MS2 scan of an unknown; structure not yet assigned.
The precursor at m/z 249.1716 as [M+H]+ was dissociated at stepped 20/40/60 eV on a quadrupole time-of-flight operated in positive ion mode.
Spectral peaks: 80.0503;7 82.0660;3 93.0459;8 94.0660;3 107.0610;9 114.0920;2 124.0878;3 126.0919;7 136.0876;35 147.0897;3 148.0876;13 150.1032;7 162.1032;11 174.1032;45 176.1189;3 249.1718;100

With [M+H]+ as the ion type, we get M = 249.1716 - 1.0073 = 248.1643.
A 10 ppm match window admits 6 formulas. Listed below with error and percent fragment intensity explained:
C10H21FN4O2 -2.1 ppm, 12%
C13H20N4O +2.5 ppm, 98%
C11H25N2O2P -4.2 ppm, 8%
Formula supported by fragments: C13H20N4O, +2.5 ppm, RDBE 6.
Which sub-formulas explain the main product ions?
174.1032 C10H12N3+, loss of C3H9NO
162.1032 C9H12N3+, loss of morpholine (C4H9NO)
150.1032 C8H12N3+, loss of C5H9NO
148.0876 C8H10N3+, loss of C5H11NO
136.0876 C7H10N3+, loss of C6H11NO
126.0919 C7H12NO+, loss of C6H9N3
107.0610 C6H7N2+, loss of C7H14N2O
93.0459 C5H5N2+, loss of C8H16N2O
80.0503 C5H6N+, loss of C8H15N3O
Identity: 2-[(4aS,7aR)-4-methyl-octahydropyrrolo[3,4-b][1,4]oxazin-6-yl]-4,5-dimethylpyrimidine, C13H20N4O, structure Cc1cnc(N2CC3OCCN(C)C3C2)nc1C.
